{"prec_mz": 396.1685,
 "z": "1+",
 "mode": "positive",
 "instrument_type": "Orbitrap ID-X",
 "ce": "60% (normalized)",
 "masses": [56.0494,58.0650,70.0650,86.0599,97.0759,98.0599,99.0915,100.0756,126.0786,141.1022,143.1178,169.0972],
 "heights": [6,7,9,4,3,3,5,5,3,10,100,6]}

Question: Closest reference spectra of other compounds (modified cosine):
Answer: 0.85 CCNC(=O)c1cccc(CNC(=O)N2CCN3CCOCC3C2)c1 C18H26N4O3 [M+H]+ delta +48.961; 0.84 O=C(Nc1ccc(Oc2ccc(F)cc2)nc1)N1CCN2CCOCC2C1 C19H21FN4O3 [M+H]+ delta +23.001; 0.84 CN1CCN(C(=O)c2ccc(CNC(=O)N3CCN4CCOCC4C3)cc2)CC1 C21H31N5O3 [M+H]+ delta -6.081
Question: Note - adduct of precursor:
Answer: [M+H]+
Question: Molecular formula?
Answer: C19H26ClN3O4
Question: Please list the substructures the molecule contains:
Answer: tertiary amine, urea, benzene ring, piperazine, morpholine, aryl chloride
Question: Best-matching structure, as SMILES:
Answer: O=C(Nc1cc(Cl)ccc1OCC1CCCO1)N1CCN2CCOCC2C1
